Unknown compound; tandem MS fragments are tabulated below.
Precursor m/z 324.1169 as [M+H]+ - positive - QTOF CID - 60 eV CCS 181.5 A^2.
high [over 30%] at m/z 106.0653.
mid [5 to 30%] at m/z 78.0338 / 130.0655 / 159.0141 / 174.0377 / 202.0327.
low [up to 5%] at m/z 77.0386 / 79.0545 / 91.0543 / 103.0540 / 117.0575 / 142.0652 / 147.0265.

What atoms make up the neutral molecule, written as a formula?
C18H17N3OS
What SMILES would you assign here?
Cc1ccc(-c2nc(C(=O)NCCc3ccccn3)cs2)cc1
